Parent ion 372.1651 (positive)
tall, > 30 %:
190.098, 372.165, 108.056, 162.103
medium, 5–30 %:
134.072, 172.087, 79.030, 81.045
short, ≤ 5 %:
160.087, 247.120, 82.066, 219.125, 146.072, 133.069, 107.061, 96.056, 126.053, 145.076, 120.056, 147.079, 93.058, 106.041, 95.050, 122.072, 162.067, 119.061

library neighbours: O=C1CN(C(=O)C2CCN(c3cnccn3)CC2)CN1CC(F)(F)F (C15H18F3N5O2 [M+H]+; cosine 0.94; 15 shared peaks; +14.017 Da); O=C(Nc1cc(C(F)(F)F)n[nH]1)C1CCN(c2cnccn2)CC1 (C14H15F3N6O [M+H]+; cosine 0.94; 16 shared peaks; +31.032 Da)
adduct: [M+H]+
formula: C16H20F3N5O2
precursor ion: C16H21F3N5O2+
fragments: 190.098 C10H12N3O+, 172.087 C10H10N3+, 162.103 C9H12N3+
smiles: O=C1CN(C(=O)C2CCN(c3cnccn3)CC2)CN1CCC(F)(F)F
instrument: Bruker timsTOF Pro 2
collision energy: 20/40/60 eV combined
ccs: 187.8
